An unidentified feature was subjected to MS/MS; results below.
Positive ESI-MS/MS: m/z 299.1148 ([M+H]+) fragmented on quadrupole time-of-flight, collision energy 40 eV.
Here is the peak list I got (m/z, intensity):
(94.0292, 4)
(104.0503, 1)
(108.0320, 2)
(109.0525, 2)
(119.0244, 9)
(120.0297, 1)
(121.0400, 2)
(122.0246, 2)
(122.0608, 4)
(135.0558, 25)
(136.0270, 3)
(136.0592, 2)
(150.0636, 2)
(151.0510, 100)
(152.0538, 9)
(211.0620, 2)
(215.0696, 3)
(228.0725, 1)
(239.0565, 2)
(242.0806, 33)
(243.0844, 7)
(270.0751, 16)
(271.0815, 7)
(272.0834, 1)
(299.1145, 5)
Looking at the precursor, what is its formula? C15H15N4O3+. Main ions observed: 270.0751 C13H10N4O3+, 122.0608 C7H8NO+, 94.0292 C5H4NO+. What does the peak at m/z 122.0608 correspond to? C7H8NO+. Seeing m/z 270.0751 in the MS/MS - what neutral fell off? C2H5. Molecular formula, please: C15H14N4O3. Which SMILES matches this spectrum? c1cnc(-c2nc(-c3ccnc(OC)c3)no2)c(OCC)c1.
